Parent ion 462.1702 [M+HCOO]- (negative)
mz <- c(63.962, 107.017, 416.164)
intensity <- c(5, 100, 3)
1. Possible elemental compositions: C21H27N3O4S (-0.6 ppm), C16H34Cl2N3O3P (+1.2 ppm), C12H27N5O11 (+3.1 ppm); 68 CHNOPSFCl formulas within 5 ppm
2. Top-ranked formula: C21H27N3O4S
3. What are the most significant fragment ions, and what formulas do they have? 416.164 C21H26N3O4S-; 107.017 C3H7O2S-; 63.962 O2S-
4. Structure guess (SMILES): CCCS(=O)(=O)N1CCCc2cc(NC(=O)Nc3ccccc3OCC)ccc21
5. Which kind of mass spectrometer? Orbitrap ID-X
6. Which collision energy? NCE 20%
